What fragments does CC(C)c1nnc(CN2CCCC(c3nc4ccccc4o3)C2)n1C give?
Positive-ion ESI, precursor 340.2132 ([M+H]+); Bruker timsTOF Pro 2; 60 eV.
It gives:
short (up to 5%): 144.081 [C10H10N+],126.103 [C6H12N3+],120.045 [C7H6NO+],93.034
medium (5 to 30%): 215.118 [C13H15N2O+],186.091 [C12H12NO+],170.061 [C11H8NO+],132.045 [C8H6NO+],96.081 [C6H10N+]
tall (over 30%): 172.076 [C11H10NO+],146.061 [C9H8NO+]
Ion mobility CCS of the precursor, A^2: 184.3
